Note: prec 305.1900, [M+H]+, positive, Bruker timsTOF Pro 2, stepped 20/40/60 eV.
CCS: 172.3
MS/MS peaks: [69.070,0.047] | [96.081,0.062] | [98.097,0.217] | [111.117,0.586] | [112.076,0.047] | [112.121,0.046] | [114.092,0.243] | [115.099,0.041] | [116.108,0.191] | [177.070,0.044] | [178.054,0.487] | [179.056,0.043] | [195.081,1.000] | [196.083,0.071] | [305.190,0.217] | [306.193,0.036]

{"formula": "C14H28N2O3S", "smiles": "CC1CN(S(=O)(=O)NC2CCCC(C)C2C)CC(C)O1"}
